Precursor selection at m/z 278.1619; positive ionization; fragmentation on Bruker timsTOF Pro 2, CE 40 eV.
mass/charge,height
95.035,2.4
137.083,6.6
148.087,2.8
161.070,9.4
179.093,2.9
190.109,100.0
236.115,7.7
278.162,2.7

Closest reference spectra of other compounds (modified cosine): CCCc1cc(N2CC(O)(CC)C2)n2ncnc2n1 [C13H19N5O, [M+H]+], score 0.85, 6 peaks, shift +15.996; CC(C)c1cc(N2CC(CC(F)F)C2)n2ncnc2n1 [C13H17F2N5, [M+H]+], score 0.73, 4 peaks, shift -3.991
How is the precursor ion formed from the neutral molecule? [M+H]+
What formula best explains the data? C13H19N5O2
Count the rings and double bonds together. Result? 7
Putative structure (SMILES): CCCc1cc(N(CCC)CC(=O)O)n2ncnc2n1
